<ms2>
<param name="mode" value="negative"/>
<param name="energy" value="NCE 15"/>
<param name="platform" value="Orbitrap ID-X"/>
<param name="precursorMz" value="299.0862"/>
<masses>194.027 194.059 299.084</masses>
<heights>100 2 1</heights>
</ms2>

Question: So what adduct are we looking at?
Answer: [M-H]-
Question: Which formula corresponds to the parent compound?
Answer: C16H16N2O2S
Question: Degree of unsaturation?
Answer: 10
Question: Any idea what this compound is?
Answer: 5-oxo-1-phenyl-N-(thiophen-2-ylmethyl)pyrrolidine-3-carboxamide
Question: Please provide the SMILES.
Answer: O=C(NCc1cccs1)C1CC(=O)N(c2ccccc2)C1
